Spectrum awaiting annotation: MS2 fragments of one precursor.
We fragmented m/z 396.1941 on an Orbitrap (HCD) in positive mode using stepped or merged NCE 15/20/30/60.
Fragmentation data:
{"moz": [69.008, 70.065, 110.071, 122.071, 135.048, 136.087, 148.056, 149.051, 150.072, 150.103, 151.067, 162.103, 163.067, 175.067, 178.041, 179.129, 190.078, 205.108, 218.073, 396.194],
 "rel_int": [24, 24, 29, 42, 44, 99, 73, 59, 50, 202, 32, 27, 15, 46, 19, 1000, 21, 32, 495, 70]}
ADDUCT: [M+H]+
NEUTRAL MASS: 395.1870
PRECURSOR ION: C20H23FN7O+
FRAGMENTS: 218.073 C11H9FN3O+, 205.108 C10H13N4O+, 179.129 C9H15N4+, 175.067 C10H8FN2+, 150.103 C8H12N3+, 136.087 C7H10N3+, 122.071 C6H8N3+
FORMULA: C20H22FN7O
GROUPS: aniline nitrogen, urea, benzene ring, piperidine, pyrazole, pyrimidine, aryl fluoride
SMILES: Cc1cc(NC(=O)N2CCCC(c3ccnc(N)n3)C2)nn1-c1cccc(F)c1
